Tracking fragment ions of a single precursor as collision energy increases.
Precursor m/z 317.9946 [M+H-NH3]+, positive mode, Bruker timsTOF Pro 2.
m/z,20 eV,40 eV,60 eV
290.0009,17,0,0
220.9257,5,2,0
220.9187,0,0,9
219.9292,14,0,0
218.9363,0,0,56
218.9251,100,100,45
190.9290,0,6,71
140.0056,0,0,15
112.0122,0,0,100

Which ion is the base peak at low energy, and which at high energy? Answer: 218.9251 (C7H2BrF2O+) and 112.0122 (C6H2F2+), respectively.
- Annotate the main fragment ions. 290.0009 C11H11BrF2NO+, 218.9251 C7H2BrF2O+, 190.9290 C6H2BrF2+, 112.0122 C6H2F2+
- Which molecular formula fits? C12H13BrF2N2O2
- Propose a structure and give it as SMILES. C(N)(=O)C(C)(C)CNC(=O)c1cc(F)c(F)cc1Br
- Annotated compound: 3-[(2-bromo-4,5-difluorophenyl)formamido]-2,2-dimethylpropanamide
